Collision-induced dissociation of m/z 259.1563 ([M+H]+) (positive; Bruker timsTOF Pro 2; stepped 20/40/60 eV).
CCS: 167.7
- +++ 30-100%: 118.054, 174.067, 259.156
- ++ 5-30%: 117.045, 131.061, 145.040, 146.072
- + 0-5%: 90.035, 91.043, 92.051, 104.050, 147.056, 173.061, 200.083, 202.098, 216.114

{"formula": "C14H18N4O", "smiles": "CN(C)CC1CN(C(=O)c2cnc3cc[nH]c3c2)C1"}
